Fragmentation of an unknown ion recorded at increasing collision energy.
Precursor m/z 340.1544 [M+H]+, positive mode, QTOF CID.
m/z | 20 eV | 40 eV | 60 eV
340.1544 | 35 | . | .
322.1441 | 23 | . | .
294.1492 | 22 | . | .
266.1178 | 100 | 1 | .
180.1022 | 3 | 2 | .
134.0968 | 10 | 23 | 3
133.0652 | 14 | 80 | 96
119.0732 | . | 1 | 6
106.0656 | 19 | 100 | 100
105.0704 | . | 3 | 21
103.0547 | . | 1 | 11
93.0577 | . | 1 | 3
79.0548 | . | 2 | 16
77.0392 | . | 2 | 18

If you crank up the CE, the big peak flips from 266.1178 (C17H16NO2+) to 106.0656 (C7H8N+).
What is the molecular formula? C20H21NO4. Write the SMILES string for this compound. CC(Cc1ccc(NC(=O)Cc2ccc3c(c2)CCO3)cc1)C(=O)O.
